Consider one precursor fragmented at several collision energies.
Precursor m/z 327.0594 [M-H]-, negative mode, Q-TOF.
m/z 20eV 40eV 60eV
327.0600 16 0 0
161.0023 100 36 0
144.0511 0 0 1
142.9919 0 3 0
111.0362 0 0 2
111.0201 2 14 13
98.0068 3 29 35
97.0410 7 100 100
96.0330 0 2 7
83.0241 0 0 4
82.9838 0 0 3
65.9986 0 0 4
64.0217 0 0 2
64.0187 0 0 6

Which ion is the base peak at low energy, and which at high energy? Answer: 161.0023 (C4H5N2O3S-) and 97.0410 (C4H5N2O-), respectively.
Key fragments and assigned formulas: 161.0023 C4H5N2O3S-; 98.0068 C4H4NS-; 97.0410 C4H5N2O-. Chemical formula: C12H16N4O3S2. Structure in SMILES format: Cc1cnc(C(NS(=O)(=O)c2c(N)noc2C)C2CC2)s1.
